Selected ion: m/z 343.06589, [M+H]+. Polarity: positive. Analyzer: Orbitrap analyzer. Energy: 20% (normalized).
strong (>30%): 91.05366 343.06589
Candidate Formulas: C14H14O10 (-0.2 ppm), C18H15ClN2OS (-2.2 ppm), C7H11F5N4O6 (-3.7 ppm), C15H15FO6S (+3.7 ppm); 60 CHNOPSFCl formulas within 5 ppm
Formula: C18H15ClN2OS
Fragments: 91.05366 C7H7+
Diagnostic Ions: 91.05366 = benzyl/tropylium
Rdbe: 12
Groups: thioether; benzene ring; aryl chloride
Name: 5-(benzylsulfanyl)-4-chloro-2-(4-methylphenyl)-3(2H)-pyridazinone
Smiles: Cc1ccc(-n2ncc(SCc3ccccc3)c(Cl)c2=O)cc1
